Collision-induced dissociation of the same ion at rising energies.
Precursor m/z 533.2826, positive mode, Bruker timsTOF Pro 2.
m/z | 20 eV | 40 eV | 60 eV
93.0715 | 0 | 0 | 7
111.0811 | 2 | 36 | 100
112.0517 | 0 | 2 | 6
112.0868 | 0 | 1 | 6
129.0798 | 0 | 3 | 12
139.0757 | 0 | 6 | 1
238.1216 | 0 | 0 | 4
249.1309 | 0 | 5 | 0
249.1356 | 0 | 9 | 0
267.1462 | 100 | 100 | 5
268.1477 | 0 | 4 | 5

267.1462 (C12H19N4O3+) rules the low-energy spectrum, and 111.0811 (C7H11O+) rules the high-energy one.
adduct: [2M+H]+
fragments: 267.1462 C12H19N4O3+; 111.0811 C7H11O+
formula: C12H18N4O3
smiles: CC1(C(=O)NCCc2n[nH]c(=O)[nH]2)CC2CCC1O2
